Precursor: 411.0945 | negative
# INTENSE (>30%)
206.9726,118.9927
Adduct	[M+Cl]-
Formula	C19H21FN2O3S
Precursor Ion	C19H21ClFN2O3S-
Smiles	O=S(=O)(c1ccccc1F)N1CCC(C(=O)NCc2ccccc2)CC1
Instrument	Orbitrap ID-X
Collision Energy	merged NCE 15/20/60
